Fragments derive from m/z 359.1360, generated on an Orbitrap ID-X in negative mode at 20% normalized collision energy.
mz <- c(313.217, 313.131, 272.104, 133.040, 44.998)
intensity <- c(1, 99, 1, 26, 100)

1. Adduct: [M+HCOO]-
2. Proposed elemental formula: C16H18N4O3
3. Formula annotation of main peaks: 313.131 C16H17N4O3-; 133.040 C7H5N2O-
4. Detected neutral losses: CH2O2 (formic acid from the adduct) to 313.131
5. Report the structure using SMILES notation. Cc1noc(C)c1CC(=O)NCCn1cc(-c2ccoc2)cn1
